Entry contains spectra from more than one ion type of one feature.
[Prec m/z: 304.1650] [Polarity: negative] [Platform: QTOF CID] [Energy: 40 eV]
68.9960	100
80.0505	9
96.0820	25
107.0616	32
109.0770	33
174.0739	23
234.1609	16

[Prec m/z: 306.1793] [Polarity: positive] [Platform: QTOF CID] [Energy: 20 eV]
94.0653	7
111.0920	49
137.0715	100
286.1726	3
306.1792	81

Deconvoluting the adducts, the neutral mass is 305.1723 from 304.1650 as [M-H]-; 305.1720 from 306.1793 as [M+H]+.
{"formula": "C14H22F3N3O", "fragments": "from the [M-H]- precursor, 174.0739 C8H10F2NO-, 109.0770 C6H9N2-, 107.0616 C6H7N2-, 96.0820 C6H10N-, 68.9960 CF3-", "smiles": "CC(C)(C)CC(NC(=O)N1CCC(C#N)CC1)C(F)(F)F"}
